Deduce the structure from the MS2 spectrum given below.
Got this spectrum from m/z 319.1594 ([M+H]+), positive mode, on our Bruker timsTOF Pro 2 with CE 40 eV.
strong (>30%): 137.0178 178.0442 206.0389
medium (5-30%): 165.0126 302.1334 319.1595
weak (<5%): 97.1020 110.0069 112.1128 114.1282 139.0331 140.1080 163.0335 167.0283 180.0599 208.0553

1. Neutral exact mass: 318.1514
2. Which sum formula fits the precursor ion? C16H23N4OS+
3. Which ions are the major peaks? 302.1334 C16H20N3OS+, 206.0389 C9H8N3OS+, 180.0599 C8H10N3S+, 178.0442 C8H8N3S+, 112.1128 C7H14N+
4. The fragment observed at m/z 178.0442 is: C8H8N3S+
5. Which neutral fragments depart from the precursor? H3N (ammonia) to 302.1334
6. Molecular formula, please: C16H22N4OS
7. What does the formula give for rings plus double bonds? 8
8. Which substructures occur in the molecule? amide, aniline nitrogen, piperidine, thiophene, pyrimidine
9. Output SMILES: Cc1nc(N)c2c(C)c(C(=O)N3CC(C)CC(C)C3)sc2n1
